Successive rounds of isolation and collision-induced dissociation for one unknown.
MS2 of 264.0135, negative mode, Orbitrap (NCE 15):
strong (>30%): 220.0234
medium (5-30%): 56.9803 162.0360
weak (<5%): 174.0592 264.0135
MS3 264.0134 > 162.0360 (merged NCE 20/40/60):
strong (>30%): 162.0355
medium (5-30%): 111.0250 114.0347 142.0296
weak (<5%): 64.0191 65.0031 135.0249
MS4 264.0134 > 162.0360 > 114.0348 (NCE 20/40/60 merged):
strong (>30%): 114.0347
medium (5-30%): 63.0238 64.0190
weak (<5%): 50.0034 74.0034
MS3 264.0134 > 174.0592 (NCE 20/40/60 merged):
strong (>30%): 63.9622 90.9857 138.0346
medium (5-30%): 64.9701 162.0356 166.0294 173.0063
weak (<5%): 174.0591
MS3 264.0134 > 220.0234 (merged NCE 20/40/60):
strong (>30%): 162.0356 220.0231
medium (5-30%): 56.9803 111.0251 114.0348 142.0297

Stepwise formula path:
C12H7FNO3S- -(CO2)-> C11H7FNOS-
Question: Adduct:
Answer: [M-H]-
Question: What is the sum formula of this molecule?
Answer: C12H8FNO3S
Question: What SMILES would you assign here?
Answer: c1cc(C=Cc2ncc(C(=O)O)s2)cc(F)c1O
